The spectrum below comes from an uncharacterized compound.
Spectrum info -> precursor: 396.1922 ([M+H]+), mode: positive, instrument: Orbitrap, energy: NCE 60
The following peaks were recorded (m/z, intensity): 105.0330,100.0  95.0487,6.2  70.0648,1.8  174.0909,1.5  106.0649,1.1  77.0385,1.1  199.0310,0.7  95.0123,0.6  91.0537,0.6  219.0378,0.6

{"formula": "C22H25N3O4", "smiles": "O=C(NC1CCN(C(=O)c2ccoc2)CC1)C1CCCN1C(=O)c1ccccc1"}
